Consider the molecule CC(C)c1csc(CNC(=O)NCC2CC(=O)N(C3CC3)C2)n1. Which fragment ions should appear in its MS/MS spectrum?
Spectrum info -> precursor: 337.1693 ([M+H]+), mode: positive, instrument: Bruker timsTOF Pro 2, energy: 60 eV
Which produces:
140.053 1.00; 113.042 0.19; 107.073 0.14; 100.034 0.19; 99.027 0.51; 85.011 0.68; 79.054 0.38; 77.039 0.16
